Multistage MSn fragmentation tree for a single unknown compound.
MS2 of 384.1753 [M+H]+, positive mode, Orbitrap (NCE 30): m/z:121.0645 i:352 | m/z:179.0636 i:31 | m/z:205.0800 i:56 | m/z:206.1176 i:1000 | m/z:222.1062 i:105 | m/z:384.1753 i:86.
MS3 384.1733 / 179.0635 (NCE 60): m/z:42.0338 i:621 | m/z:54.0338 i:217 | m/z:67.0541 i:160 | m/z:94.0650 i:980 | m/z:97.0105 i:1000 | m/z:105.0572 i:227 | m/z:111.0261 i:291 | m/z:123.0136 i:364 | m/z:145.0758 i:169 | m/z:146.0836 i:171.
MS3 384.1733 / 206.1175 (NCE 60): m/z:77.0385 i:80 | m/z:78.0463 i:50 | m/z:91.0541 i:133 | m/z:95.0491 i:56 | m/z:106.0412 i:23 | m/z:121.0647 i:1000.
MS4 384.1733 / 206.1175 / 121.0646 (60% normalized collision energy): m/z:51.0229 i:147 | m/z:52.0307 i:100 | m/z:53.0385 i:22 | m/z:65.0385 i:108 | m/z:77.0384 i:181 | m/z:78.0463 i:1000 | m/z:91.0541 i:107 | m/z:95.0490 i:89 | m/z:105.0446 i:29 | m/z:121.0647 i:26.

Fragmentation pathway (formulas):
C21H26N3O2S+, minus C12H15NO2 gives C9H11N2S+
C21H26N3O2S+, minus C9H10N2S gives C12H16NO2+, minus C4H7NO gives C8H9O+
Identify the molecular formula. C21H25N3O2S. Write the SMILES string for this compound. COc1ccc(CCC(=O)NCCn2nc(C)c(-c3cccs3)c2C)cc1.
